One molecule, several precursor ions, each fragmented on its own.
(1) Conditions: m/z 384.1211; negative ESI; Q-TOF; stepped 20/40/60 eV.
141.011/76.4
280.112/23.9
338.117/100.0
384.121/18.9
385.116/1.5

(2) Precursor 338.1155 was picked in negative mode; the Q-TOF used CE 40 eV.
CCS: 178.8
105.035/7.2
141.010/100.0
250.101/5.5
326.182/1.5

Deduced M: 339.1229 from 384.1211 as [M+HCOO]-; 339.1228 from 338.1155 as [M-H]-.
Chemical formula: C17H22ClNO4. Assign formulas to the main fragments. from the [M+HCOO]- precursor, 338.117 C17H21ClNO4-; 280.112 C15H19ClNO2-; 141.011 C7H6ClO-. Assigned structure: Cc1cc(Cl)ccc1OCC(=O)NCC1CC2CC1C(O)C2O. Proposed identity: rac-2-(4-chloro-2-methylphenoxy)-N-{[(1R,2S,4R,5S,6R)-5,6-dihydroxybicyclo[2.2.1]heptan-2-yl]methyl}acetamide.
